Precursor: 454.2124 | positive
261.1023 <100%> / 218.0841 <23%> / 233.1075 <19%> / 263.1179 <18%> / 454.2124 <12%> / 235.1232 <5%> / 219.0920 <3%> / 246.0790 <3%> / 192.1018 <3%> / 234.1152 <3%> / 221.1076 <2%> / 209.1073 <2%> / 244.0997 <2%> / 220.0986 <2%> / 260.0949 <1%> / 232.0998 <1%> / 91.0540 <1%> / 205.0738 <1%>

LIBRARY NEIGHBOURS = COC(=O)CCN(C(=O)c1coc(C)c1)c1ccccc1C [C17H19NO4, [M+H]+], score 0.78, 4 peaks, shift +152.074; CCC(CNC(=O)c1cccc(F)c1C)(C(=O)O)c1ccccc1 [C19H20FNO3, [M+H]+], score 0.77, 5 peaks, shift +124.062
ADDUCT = [M+H]+
FORMULA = C28H27N3O3
FRAGMENTS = 263.1179 C17H15N2O+; 261.1023 C17H13N2O+; 246.0790 C16H10N2O+; 235.1232 C16H15N2+; 233.1075 C16H13N2+; 219.0920 C15H11N2+; 218.0841 C15H10N2+; 192.1018 C11H14NO2+
RDBE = 17
NAME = SIS3 free base
SMILES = COc1cc2c(cc1OC)CN(C(=O)C=Cc1c(-c3ccccc3)n(C)c3ncccc13)CC2
INSTRUMENT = Orbitrap ID-X
COLLISION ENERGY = NCE 20/45/60 merged
